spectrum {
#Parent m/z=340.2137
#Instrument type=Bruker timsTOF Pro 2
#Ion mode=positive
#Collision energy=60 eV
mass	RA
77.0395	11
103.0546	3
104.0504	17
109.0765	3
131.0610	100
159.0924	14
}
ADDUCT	[M+H]+
CANDIDATE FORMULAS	C19H25N5O (+1.5 ppm), C11H29N7O3S (+3.4 ppm), C19H30FNOS (+9.5 ppm); 22 CHNOPSFCl formulas within 10 ppm
FORMULA	C19H25N5O
FRAGMENTS	159.0924 C10H11N2+, 131.0610 C8H7N2+, 109.0765 C6H9N2+, 104.0504 C7H6N+, 77.0395 C6H5+
DIAGNOSTIC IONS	77.0395 = phenyl
SMILES	CCn1nc(CNC2CCOC2c2cn(C)nc2C)c2ccccc21
